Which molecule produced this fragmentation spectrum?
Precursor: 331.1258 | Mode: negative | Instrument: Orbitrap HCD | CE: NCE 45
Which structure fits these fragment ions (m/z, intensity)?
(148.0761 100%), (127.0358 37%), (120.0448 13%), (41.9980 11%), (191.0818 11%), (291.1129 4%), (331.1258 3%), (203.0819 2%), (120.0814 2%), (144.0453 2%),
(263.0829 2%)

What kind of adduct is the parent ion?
[M-H]-
Composition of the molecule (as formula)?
C18H18F2N2O2
Assigned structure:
O=C(NCCc1cccc(F)c1F)c1cc(=O)[nH]c2c1CCCC2
